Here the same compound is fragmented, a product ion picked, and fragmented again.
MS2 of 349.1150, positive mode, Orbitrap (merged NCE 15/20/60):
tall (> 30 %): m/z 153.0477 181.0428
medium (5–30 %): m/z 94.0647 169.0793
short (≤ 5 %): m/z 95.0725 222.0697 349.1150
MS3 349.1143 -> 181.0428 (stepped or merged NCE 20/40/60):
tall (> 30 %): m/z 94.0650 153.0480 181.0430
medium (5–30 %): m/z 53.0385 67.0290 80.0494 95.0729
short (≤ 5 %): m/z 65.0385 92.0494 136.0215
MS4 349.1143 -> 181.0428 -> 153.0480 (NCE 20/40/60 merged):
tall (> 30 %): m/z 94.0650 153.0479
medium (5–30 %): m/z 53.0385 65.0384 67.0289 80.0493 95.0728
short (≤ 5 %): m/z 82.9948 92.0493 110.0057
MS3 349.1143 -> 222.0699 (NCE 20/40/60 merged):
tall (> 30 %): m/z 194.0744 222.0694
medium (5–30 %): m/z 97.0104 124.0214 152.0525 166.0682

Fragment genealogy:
C16H21N4OS2+ -(C8H12N2S)-> C8H9N2OS+ -(CO)-> C7H9N2S+
Ionized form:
[M+H]+
What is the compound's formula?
C16H20N4OS2
Report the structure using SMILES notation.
n1c(NC(=O)CSc2nc(C)cc(C)n2)sc2c1CCC(C)C2
